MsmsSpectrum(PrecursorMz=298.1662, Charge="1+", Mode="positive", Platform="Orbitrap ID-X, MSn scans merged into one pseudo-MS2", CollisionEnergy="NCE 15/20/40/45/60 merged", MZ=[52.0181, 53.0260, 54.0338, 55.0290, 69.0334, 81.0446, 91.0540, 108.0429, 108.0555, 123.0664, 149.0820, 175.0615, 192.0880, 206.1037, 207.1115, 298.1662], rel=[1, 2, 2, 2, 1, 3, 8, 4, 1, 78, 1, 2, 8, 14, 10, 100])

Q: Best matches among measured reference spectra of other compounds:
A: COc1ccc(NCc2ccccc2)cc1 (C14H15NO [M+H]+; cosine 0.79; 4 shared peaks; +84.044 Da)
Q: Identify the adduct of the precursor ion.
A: [M+H]+
Q: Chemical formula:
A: C16H19N5O
Q: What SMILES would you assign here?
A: n1c(-c2cnn(C)c2N)noc1C(C)(C)Cc1ccccc1
